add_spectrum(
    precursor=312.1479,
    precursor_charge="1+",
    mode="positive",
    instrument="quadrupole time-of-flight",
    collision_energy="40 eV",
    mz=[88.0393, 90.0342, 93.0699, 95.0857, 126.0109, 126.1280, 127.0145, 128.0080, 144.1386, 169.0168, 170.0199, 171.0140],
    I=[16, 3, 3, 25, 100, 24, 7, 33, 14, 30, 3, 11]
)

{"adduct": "[M+H]+", "formula": "C15H22ClN3O2", "smiles": "CN(CC1CCCCC1O)C(=O)NCc1ccc(Cl)cn1"}
